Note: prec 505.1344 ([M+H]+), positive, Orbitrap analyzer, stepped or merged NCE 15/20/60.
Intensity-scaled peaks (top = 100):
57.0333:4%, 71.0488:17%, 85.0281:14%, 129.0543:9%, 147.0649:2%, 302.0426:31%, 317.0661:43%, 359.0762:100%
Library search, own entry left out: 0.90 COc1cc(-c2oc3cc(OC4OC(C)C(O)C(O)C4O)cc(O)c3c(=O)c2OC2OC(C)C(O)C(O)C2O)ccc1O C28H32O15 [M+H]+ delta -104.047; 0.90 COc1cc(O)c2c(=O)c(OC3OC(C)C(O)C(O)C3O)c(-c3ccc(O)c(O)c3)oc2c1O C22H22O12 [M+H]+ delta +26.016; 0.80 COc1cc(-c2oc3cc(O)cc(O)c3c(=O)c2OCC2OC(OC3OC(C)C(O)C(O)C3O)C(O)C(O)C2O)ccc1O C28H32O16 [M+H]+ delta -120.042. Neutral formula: C24H24O12. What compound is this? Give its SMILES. COc1cc(O)c2c(=O)c(OC3OC(C)C(O)C(O)C3O)c(-c3ccc(O)cc3)oc2c1OC(C)=O.
